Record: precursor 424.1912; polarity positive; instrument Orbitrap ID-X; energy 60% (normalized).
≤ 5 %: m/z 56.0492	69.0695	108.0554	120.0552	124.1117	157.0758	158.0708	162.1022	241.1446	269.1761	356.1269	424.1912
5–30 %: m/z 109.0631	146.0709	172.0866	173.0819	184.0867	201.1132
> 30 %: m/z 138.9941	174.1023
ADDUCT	[M+H]+
FORMULA	C23H26ClN5O
SMILES	O=C(c1ccccc1Cl)N1CCC2(CC1)Nc1cccnc1N=C2NC1CCCC1
NAME	1-(2-CHLOROBENZOYL)-N-CYCLOPENTYL-1'H-SPIRO[PIPERIDINE-4,2'-PYRIDO[2,3-B]PYRAZIN]-3'-AMINE
